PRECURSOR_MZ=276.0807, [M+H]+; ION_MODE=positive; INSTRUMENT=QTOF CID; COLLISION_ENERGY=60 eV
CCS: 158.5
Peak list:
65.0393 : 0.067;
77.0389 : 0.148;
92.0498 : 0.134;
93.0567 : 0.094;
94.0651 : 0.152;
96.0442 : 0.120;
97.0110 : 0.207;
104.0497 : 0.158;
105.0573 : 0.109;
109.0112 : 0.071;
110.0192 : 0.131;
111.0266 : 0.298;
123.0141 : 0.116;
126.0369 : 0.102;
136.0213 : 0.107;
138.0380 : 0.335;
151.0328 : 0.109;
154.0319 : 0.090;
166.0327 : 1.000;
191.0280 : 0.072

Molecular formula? C13H13N3O2S. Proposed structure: Cc1cc(Cc2nc3sc(C)c(C)c3c(=O)[nH]2)no1.
